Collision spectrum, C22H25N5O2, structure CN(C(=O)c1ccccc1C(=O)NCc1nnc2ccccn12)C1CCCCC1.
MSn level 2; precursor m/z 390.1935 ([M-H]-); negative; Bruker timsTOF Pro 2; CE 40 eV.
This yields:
77.040   0.030 [C6H5-] | 91.029   0.041 | 102.035   0.052 [C7H4N-] | 105.034   0.021 [C7H5O-] | 118.041   0.519 [C6H4N3-] | 146.025   1.000 [C8H4NO2-] | 147.018   0.023 | 159.034   0.024 | 173.047   0.056 [C8H5N4O-] | 184.027   0.078 | 251.094   0.021 [C14H11N4O-] | 277.074   0.642 [C15H9N4O2-] | 278.084   0.089 | 279.081   0.026
CCS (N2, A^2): 193.5
